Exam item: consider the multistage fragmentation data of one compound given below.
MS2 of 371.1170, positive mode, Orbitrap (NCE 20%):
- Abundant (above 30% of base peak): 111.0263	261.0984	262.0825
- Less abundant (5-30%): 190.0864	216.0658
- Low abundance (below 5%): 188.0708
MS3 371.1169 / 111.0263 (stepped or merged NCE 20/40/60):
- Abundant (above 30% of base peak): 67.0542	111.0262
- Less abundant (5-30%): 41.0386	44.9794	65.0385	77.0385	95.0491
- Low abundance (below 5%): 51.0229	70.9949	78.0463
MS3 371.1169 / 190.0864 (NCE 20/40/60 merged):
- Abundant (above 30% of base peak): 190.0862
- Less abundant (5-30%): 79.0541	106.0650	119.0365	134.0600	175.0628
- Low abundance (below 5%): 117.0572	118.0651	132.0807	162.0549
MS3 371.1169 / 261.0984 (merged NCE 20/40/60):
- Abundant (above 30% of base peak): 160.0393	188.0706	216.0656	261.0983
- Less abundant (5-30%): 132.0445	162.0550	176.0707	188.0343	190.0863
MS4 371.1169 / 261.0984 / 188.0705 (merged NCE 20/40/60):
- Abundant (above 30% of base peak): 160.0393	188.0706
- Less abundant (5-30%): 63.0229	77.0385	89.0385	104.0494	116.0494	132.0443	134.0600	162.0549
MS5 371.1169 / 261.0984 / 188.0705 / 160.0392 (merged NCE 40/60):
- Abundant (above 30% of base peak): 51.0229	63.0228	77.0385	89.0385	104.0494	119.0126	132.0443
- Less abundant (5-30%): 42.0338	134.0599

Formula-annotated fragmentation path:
C18H19N4O3S+, minus C12H12N4O3 gives C6H7S+
C18H19N4O3S+, minus C6H6S gives C12H13N4O3+
1. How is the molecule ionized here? [M+H]+
2. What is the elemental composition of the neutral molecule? C18H18N4O3S
3. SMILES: Cc1c(C(=O)NC(C)c2ccsc2)nnn1-c1ccc2c(c1)OCCO2
